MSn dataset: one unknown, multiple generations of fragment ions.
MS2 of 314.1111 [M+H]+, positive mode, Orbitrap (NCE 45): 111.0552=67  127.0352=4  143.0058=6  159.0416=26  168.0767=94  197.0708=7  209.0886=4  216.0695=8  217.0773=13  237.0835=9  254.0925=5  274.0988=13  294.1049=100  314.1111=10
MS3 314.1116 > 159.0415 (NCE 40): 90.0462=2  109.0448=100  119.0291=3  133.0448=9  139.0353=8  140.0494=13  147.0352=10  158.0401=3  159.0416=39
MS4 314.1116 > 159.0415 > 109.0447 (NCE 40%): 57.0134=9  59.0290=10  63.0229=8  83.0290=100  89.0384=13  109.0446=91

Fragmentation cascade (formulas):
C14H15F3N3O2+ -(C6H9N3O2)-> C8H6F3+ -(CF2)-> C7H6F+
1. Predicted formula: C14H14F3N3O2
2. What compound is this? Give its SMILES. Cn1c(NCc2cccc(C(F)(F)F)c2)cc(=O)n(C)c1=O
